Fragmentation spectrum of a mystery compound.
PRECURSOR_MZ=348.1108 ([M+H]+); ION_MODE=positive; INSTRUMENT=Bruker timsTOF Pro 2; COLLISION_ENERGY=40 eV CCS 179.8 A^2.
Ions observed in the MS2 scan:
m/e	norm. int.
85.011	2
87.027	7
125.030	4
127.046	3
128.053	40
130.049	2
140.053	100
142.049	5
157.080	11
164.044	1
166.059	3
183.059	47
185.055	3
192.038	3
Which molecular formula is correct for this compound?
C13H16F3N5OS
Substructures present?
urea; pyrazole; thiazole; trifluoromethyl
What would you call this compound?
3-[2-(5-ethyl-1,3-thiazol-2-yl)ethyl]-1-[1-(2,2,2-trifluoroethyl)-1H-pyrazol-4-yl]urea
Structure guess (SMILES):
CCc1cnc(CCNC(=O)Nc2cnn(CC(F)(F)F)c2)s1
